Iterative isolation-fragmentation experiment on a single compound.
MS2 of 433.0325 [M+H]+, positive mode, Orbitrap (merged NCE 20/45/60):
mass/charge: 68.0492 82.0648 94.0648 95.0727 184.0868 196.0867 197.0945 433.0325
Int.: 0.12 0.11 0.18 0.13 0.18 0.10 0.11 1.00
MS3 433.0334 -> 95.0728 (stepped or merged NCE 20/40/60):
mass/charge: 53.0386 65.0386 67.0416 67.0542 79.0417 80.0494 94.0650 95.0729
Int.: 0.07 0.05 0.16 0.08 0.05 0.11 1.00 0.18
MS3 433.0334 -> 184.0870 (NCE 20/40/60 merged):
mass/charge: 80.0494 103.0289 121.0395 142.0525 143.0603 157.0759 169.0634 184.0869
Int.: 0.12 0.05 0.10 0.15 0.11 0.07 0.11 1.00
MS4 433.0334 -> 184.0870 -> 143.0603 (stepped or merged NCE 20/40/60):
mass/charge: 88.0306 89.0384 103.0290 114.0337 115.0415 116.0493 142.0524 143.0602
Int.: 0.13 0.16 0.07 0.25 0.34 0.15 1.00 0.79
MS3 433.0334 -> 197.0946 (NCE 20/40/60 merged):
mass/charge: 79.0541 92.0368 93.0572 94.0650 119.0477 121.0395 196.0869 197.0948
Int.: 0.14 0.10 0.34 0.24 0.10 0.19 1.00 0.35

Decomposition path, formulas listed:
C18H18BrN4O2S+ -(C12H9BrN3O2S)-> C6H9N+
C18H18BrN4O2S+ -(C7H8BrNO2S)-> C11H10N3+ -(C2H3N)-> C9H7N2+
C18H18BrN4O2S+ -(C6H7BrNO2S)-> C12H11N3+
Molecular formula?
C18H17BrN4O2S
What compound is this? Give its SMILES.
N#Cc1ccc(N2CC3CN(S(=O)(=O)c4ccccc4Br)CC3C2)nc1
